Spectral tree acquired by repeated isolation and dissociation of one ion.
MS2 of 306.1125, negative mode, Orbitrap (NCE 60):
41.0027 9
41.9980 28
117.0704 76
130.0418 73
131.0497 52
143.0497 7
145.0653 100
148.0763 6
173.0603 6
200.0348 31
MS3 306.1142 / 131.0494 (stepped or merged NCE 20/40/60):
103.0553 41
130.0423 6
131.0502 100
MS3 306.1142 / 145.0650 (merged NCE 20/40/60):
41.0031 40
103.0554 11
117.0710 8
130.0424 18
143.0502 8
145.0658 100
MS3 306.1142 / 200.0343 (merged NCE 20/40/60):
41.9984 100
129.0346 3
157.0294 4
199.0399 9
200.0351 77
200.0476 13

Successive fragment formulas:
C19H16NO3-, minus C10H9NO2 gives C9H7O-
C19H16NO3-, minus C9H7NO2 gives C10H9O-
C19H16NO3-, minus C8H10 gives C11H6NO3-
{"adduct": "[M-H]-", "formula": "C19H17NO3", "smiles": "CC(=O)C1=C(O)C(=O)N(Cc2ccccc2)C1c1ccccc1"}
